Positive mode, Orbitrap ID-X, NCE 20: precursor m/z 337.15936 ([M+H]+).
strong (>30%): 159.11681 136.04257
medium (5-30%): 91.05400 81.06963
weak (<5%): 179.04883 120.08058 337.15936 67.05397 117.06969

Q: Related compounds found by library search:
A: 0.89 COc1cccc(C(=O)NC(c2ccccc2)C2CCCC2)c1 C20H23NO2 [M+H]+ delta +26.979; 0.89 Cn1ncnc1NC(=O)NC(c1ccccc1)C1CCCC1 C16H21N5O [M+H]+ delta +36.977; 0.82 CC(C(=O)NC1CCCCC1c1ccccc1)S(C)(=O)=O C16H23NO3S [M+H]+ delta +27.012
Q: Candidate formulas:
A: C22H21FO2 (-1.4 ppm), C9H20F4N6O3 (-3.6 ppm), C17H24N2O3S (+3.9 ppm); 24 CHNOPSFCl formulas within 5 ppm
Q: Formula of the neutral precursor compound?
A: C17H24N2O3S
Q: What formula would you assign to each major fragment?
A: 159.11681 C12H15+, 136.04257 C4H10NO2S+, 91.05400 C7H7+, 81.06963 C6H9+
Q: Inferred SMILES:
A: O=C(NC(c1ccccc1)C1CCCC1)N1CCS(=O)(=O)CC1
